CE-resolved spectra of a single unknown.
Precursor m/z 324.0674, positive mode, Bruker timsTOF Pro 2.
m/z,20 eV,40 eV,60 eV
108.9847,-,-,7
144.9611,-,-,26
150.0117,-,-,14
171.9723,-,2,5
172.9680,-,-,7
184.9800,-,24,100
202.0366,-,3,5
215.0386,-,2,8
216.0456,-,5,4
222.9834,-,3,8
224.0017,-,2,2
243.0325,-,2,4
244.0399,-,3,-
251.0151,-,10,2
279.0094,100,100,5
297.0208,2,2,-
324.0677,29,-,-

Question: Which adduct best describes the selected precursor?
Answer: [M+H]+
Question: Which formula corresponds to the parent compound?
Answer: C15H15Cl2N3O
Question: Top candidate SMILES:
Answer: CCNC(=O)c1nn(-c2ccc(Cl)cc2Cl)c2c1CCC2
